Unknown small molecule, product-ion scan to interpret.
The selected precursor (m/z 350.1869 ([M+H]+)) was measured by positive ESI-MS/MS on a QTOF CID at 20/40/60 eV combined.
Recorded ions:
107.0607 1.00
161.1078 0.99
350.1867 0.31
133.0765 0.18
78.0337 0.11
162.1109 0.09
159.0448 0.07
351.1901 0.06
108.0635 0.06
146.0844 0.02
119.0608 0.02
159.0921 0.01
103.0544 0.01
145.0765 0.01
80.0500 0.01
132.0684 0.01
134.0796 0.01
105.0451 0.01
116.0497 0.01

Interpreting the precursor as [M+H]+ gives M = 350.1869 - 1.0073, i.e. 349.1796 Da.
Accurate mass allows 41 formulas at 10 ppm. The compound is C21H23N3O2 (+1.7 ppm, 12 rings plus double bonds).
Which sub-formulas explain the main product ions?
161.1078 C10H13N2+, loss of C11H11NO2
159.0448 C10H7O2+, loss of C11H17N3
133.0765 C8H9N2+, loss of C13H15NO2
107.0607 C6H7N2+, loss of C15H17NO2
78.0337 C5H4N+, loss of C16H20N2O2
For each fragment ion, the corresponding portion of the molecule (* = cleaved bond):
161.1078 *C1CCN(c2ccccn2)CC1
159.0448 *C(=O)c1oc2ccccc2c1C
78.0337 *c1ccccn1
The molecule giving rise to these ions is c1cccc(N2CCC(N(C)C(=O)c3oc4ccccc4c3C)CC2)n1 (C21H23N3O2).
